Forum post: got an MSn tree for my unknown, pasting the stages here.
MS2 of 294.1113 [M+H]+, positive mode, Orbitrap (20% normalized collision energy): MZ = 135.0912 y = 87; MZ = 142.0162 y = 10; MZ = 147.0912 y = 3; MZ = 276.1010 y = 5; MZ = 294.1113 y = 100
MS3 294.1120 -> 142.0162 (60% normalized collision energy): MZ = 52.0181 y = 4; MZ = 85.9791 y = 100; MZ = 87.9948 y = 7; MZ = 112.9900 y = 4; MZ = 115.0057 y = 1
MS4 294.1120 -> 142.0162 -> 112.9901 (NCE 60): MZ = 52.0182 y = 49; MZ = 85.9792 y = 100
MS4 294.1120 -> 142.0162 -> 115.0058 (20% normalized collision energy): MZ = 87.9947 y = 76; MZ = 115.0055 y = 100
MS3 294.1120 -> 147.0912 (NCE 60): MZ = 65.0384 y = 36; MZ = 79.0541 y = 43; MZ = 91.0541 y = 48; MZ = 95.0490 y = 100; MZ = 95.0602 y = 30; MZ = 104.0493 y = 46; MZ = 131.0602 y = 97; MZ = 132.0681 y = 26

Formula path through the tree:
C13H17ClN5O+ -(C8H12N2O)-> C5H5ClN3+ -(CH3N)-> C4H2ClN2+
C13H17ClN5O+ -(C8H12N2O)-> C5H5ClN3+ -(CHN)-> C4H4ClN2+
C13H17ClN5O+ -(C4H6ClN3O)-> C9H11N2+
Formula: C13H16ClN5O
Smiles: Cn1nccc1C1(O)CCN(c2ncncc2Cl)CC1
